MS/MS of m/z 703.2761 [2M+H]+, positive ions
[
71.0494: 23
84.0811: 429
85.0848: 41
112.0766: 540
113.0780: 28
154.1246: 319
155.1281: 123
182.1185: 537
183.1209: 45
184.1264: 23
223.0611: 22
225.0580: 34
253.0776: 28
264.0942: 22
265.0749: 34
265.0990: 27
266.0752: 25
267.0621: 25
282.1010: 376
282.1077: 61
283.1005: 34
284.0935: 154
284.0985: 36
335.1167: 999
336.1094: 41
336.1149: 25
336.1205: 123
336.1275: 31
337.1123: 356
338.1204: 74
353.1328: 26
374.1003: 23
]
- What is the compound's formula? C17H22ClN3O3
- Tentative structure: C1CCC(C(=O)Nc2ccc(Cl)c(C(N)=O)c2)CN1C(=O)C(C)C
- Proposed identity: N-(3-carbamoyl-4-chlorophenyl)-1-(2-methylpropanoyl)piperidine-3-carboxamide
- MS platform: Bruker timsTOF Pro 2
- CE: 60 eV
- CCS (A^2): 250.6
